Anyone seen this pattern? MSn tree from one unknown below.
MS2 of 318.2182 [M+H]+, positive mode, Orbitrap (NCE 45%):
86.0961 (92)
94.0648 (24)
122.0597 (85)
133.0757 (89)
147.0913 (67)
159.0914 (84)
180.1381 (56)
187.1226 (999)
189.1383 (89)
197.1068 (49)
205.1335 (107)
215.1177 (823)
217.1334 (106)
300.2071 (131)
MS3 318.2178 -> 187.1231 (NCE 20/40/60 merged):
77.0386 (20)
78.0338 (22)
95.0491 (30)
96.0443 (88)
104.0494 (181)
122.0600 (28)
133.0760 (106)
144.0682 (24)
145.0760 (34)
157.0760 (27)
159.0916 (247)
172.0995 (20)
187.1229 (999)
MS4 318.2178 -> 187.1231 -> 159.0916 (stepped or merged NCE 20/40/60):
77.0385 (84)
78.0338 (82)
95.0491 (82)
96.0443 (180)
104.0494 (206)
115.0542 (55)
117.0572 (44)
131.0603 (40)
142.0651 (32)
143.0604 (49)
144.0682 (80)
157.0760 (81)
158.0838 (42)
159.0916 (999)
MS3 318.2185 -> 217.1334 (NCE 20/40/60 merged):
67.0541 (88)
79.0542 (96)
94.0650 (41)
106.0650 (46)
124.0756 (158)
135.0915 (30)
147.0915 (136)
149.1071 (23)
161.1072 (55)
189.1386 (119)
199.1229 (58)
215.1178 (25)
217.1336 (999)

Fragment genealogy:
C18H28N3O2+ -(C6H13NO2)-> C12H15N2+ -(C2H4)-> C10H11N2+
C18H28N3O2+ -(C5H11NO)-> C13H17N2O+
Predicted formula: C18H27N3O2. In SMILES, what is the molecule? C1CCCCN1C(=O)C1CCN(c2cccc(C(C)O)n2)CC1.
